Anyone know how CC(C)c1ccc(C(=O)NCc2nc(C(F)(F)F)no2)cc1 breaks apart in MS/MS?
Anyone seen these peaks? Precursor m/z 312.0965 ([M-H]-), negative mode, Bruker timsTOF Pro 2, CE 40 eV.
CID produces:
peak_mz: 292.089, 226.098, 217.100, 214.099, 211.074, 210.066, 190.088, 187.088, 174.093, 172.062, 171.055, 162.092, 144.082, 126.010, 119.086, 116.049
int: 17, 5, 5, 24, 4, 7, 13, 84, 6, 14, 8, 100, 24, 8, 13, 9
ion: C14H12F2N3O2-, C13H12N3O-, -, -, -, C12H8N3O-, -, -, C11H12NO-, -, -, C10H12NO-, C10H10N-, C4HFN3O-, C9H11-, C8H6N-
Collision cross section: 175.2
